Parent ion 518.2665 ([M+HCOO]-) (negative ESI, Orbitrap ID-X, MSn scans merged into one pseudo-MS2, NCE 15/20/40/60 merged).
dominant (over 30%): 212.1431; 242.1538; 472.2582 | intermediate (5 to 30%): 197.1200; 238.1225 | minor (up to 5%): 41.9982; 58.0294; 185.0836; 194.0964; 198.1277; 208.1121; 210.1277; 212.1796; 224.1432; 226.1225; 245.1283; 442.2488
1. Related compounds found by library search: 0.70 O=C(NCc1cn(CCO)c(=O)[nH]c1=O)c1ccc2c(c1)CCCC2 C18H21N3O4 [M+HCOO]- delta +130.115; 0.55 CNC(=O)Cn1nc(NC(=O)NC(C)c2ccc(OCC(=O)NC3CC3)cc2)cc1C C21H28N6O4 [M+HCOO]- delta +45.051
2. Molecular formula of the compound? C29H35N3O3
3. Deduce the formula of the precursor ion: C30H36N3O5-
4. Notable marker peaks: 41.9982 = cyanate
5. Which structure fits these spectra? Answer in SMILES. CCc1cccc2c3c([nH]c12)C(CC)(CC(=O)NCC1CC(=O)N(Cc2ccccc2)C1)OCC3
